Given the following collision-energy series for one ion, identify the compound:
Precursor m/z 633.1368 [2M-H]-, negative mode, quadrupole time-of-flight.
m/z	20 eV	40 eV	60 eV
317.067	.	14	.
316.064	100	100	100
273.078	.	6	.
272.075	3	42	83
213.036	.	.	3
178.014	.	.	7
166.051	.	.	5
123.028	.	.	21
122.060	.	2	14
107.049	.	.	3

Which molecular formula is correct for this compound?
C16H15NO4S
Structure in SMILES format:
C(=O)(O)c1ccc(NC(=O)C2CC2c2ccsc2)cc1OC
